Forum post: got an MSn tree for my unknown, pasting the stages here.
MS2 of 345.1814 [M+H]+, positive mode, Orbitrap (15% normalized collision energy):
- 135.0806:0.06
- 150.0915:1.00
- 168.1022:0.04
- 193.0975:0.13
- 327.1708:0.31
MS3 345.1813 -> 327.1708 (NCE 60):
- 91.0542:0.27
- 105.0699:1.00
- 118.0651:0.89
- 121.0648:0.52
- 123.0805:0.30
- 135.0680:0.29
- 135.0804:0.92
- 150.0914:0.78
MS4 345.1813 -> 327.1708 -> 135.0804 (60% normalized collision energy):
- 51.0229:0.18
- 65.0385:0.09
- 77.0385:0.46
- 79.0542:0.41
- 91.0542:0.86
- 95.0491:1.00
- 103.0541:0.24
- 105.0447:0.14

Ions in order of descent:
C19H25N2O4+ -(H2O)-> C19H23N2O3+ -(C10H12N2O2)-> C9H11O+
Q: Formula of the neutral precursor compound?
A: C19H24N2O4
Q: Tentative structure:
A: COc1cccc(C(O)CNC(=O)NC(C)c2cccc(OC)c2)c1
